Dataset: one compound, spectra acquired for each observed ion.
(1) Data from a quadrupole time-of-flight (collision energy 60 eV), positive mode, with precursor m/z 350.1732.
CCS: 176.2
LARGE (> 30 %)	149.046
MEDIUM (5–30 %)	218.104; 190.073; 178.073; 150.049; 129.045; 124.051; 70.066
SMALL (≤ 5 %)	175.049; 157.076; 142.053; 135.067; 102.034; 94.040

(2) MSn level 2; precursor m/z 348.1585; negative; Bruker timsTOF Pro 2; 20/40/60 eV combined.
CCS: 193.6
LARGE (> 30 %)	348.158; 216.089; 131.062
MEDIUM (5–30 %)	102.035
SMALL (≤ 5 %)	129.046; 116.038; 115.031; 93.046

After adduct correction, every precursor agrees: 349.1659 from 350.1732 as [M+H]+, 349.1658 from 348.1585 as [M-H]-.
{"formula": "C18H19N7O", "fragments": "from the [M+H]+ precursor, 218.104 C10H12N5O+; 190.073 C8H8N5O+; 178.073 C7H8N5O+; 149.046 C6H5N4O+; 129.045 C8H5N2+", "smiles": "CN(c1cccc(C#N)c1)C1CCN(c2nc3c(cnn3C)c(=O)[nH]2)C1", "name": "3-[methyl(1-{1-methyl-4-oxo-1H,4H,5H-pyrazolo[3,4-d]pyrimidin-6-yl}pyrrolidin-3-yl)amino]benzonitrile"}
